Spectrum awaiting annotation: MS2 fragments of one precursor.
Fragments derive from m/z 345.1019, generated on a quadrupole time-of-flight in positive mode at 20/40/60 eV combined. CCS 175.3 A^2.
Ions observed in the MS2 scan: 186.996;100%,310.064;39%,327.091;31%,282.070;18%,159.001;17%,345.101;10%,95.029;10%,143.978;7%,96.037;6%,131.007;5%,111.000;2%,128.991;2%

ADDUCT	[M+H]+
FORMULA	C15H18ClFN2O4
NAME	2-[1-(3-chloro-2-fluoro-5-methoxybenzoyl)-3-hydroxypiperidin-3-yl]acetamide
SMILES	COc1cc(Cl)c(F)c(C(=O)N2CCCC(O)(CC(N)=O)C2)c1
